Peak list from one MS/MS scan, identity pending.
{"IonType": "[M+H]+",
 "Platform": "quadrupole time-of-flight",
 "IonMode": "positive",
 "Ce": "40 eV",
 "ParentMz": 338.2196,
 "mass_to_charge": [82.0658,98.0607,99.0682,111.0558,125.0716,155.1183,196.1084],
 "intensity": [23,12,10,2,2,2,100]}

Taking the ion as [M+H]+, the neutral mass is 338.2196 - 1.0073 = 337.2123 Da.
A 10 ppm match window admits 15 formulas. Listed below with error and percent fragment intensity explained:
C16H27N5O3 +2.8 ppm, 100%
C11H28ClN9O +5.3 ppm, 98%
C11H25F2N9O -8.0 ppm, 100%
Fragment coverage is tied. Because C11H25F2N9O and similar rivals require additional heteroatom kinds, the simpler C16H27N5O3 is chosen (+2.8 ppm; RDBE 6).
How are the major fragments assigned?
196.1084 C9H14N3O2+, loss of C7H14N2O
98.0607 C5H8NO+, loss of C11H20N4O2
82.0658 C5H8N+, loss of C11H20N4O3
The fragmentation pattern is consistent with n1(C)cc(OC2CN(CCC(=O)N3CCN(C)CC3)CC2O)cn1, formula C16H27N5O3.
